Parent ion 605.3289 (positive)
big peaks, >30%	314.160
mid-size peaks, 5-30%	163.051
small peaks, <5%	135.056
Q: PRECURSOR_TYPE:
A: [2M+Na]+
Q: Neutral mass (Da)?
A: 291.1695
Q: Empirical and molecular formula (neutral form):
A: C14H21N5O2
Q: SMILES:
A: O=C(CN1CCCNC1=O)N1CCCC(c2ccn[nH]2)C1
Q: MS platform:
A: Bruker timsTOF Pro 2
Q: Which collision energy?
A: 60 eV
Q: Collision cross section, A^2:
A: 230.3
